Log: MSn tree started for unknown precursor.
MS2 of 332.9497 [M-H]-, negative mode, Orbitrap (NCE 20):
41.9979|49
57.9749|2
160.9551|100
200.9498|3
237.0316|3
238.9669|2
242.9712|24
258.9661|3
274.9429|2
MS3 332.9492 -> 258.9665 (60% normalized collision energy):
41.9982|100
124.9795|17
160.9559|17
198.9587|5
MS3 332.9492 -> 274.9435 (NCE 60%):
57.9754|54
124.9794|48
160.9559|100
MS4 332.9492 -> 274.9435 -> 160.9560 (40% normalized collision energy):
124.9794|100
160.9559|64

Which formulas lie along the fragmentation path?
C11H7Cl2N2O4S- -(C2H2O2)-> C9H5Cl2N2O2S- -(C3H2N2OS)-> C6H3Cl2O-
- Which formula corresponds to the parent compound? C11H8Cl2N2O4S
- Name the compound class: Halobenzenes
- Give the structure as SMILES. O=C(O)CSc1nnc(COc2ccc(Cl)cc2Cl)o1
